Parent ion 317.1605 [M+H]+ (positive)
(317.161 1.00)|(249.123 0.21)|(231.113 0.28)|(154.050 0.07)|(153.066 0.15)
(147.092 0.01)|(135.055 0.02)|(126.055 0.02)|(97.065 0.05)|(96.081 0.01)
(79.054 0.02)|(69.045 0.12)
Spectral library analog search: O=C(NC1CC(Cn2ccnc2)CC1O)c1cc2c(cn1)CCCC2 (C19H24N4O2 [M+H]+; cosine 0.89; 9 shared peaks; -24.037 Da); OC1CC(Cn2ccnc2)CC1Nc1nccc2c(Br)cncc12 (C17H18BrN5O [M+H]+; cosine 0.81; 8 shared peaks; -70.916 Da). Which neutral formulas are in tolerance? C13H24ClF3N2O (+0.9 ppm), C16H20N4O3 (-1.0 ppm), C11H21ClN8O (+1.7 ppm); 20 CHNOPSFCl formulas within 5 ppm. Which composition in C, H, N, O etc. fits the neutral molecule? C16H20N4O3. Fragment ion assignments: 249.123 C13H17N2O3+, 231.113 C13H15N2O2+, 153.066 C7H9N2O2+, 97.065 C6H9O+, 69.045 C3H5N2+. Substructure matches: amide; alcohol; methoxy; pyridine; imidazole. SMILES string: n1(CC2CC(O)C(NC(=O)c3cccc(OC)n3)C2)ccnc1. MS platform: Orbitrap ID-X. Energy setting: 20% (normalized).
